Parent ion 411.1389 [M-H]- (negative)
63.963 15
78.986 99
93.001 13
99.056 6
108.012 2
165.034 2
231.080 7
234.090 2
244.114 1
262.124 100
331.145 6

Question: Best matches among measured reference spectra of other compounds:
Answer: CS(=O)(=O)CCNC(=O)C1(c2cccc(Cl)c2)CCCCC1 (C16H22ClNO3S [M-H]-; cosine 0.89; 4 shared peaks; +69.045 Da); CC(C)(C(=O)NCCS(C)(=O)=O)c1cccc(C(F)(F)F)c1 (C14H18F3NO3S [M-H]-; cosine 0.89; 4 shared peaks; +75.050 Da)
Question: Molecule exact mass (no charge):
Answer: 412.1450
Question: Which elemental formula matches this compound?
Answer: C14H28N4O6S2
Question: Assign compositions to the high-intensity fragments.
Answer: 262.124 C10H20N3O3S-; 231.080 C9H15N2O3S-; 93.001 C2H5O2S-; 78.986 CH3O2S-; 63.963 O2S-
Question: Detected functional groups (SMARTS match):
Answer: amide, sulfonamide, pyrrolidine
Question: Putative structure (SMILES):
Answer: CCS(=O)(=O)NCC(=O)N1CCCC1CN(C)C(=O)CN(C)S(C)(=O)=O
Question: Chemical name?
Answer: N-{[(2R)-1-(2-ethanesulfonamidoacetyl)pyrrolidin-2-yl]methyl}-N-methyl-2-(N-methylmethanesulfonamido)acetamide
Question: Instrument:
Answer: Bruker timsTOF Pro 2
Question: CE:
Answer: 40 eV
Question: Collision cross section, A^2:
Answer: 190.5
